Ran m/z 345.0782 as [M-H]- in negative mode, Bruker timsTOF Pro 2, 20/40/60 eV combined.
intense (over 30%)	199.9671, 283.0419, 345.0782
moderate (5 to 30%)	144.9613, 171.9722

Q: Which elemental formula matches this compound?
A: C15H20Cl2N2O3
Q: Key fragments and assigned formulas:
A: 283.0419 C13H13Cl2N2O-; 199.9671 C8H4Cl2NO-; 171.9722 C7H4Cl2N-; 144.9613 C6H3Cl2-
Q: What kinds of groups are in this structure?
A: alcohol; urea; benzene ring; piperidine; aryl chloride
Q: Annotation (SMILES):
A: O=C(NCc1ccc(Cl)c(Cl)c1)N1CCCC(OCCO)C1
